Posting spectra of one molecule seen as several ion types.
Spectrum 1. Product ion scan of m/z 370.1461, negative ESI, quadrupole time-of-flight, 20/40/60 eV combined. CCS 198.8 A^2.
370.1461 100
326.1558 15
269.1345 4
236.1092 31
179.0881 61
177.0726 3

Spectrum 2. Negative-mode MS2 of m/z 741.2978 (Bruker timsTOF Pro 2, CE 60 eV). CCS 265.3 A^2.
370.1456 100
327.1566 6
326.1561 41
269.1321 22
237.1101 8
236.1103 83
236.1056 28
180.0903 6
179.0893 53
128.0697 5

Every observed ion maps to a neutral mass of 371.1534 from 370.1461 as [M-H]-, 371.1525 from 741.2978 as [2M-H]-.
{"formula": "C21H22FNO4", "fragments": "from the [M-H]- precursor, 326.1558 C20H21FNO2-; 236.1092 C13H15FNO2-; 179.0881 C11H12FO-", "smiles": "CN(Cc1ccc(C(=O)O)cc1)C(=O)C1(c2ccc(F)cc2)CCOCC1"}
